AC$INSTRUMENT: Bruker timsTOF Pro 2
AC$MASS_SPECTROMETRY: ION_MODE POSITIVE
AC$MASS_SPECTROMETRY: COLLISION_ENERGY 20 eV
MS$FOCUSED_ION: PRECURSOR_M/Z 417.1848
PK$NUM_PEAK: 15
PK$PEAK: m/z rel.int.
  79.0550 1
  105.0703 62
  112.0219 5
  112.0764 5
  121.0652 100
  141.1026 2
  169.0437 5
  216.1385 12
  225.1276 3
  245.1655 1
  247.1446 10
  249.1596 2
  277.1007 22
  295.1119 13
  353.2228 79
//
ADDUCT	[M+H]+
FORMULA	C22H28N2O4S
SMILES	COc1ccc(CNC(=O)C2CCN(S(=O)(=O)Cc3ccccc3C)CC2)cc1
NAME	N-(4-methoxybenzyl)-1-[(2-methylbenzyl)sulfonyl]piperidine-4-carboxamide
